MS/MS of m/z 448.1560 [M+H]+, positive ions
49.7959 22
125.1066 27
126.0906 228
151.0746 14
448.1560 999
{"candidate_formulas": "C18H24ClF2N5O4 (+0.5 ppm), C20H30ClNO6S (+1.1 ppm), C21H26ClN5O2S (-1.9 ppm); 105 CHNOPSFCl formulas within 5 ppm", "formula": "C21H26ClN5O2S", "smiles": "O=C(NCCCN1CCCC1=O)c1csc(N2CCN(c3ccc(Cl)cc3)CC2)n1", "instrument": "Orbitrap ID-X", "collision_energy": "NCE 20%"}
